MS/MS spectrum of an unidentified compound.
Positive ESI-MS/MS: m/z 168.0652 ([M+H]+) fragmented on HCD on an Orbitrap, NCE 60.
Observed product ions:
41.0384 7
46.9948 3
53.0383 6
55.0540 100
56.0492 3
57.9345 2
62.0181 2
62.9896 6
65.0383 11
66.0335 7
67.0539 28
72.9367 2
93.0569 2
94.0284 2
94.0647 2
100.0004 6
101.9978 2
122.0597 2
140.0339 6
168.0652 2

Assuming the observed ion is [M+H]+, M is 168.0652 - 1.0073 = 167.0579 Da.
The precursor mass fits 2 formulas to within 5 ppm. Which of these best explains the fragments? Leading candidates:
C6H11F2NS -0.6 ppm, 79%
C8H9NO3 -1.9 ppm, 89%
Result: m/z 94.0284 explained (C5H4NO+, C8H9NO3); not explained (C6H11F2NS).
Of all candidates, C8H9NO3 explains the product ions best (-1.9 ppm, RDBE 5).
Identify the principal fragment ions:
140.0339 C6H6NO3+, loss of ethylene (C2H4)
66.0335 C4H4N+, loss of C4H6O3
55.0540 C4H7+, loss of C4H3NO3
53.0383 C4H5+, loss of C4H5NO3
41.0384 C3H5+, loss of C5H5NO3
Portions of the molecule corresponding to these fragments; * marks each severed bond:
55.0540 *C1CCC1
53.0383 *C1CCC1
With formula C8H9NO3, the structure that explains the spectrum is O=C(O)c1coc(C2CCC2)n1.
